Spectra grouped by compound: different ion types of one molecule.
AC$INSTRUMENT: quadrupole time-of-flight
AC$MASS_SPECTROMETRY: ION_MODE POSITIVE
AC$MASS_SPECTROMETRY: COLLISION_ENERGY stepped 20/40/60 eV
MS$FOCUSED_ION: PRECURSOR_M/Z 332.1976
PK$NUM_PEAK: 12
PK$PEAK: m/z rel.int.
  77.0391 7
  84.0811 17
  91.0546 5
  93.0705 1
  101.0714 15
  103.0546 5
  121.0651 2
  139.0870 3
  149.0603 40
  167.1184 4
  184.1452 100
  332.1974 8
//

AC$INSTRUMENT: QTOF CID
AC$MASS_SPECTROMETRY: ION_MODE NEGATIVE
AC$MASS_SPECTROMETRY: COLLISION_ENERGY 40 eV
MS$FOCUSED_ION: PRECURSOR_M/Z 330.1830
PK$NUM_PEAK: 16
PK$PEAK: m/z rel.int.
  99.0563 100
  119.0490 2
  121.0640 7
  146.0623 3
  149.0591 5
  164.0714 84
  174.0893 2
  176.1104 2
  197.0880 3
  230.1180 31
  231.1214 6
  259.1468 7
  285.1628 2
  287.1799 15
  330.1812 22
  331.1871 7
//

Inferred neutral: 331.1903 from 332.1976 as [M+H]+; 331.1903 from 330.1830 as [M-H]-
1. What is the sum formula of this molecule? C18H25N3O3
2. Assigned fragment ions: from the [M+H]+ precursor, 184.1452 C9H18N3O+, 149.0603 C9H9O2+, 101.0714 C4H9N2O+, 84.0811 C5H10N+, 77.0391 C6H5+
3. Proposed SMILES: CCc1ccc(O)c(C(=O)N2CCC(N3CCCNC3=O)CC2)c1
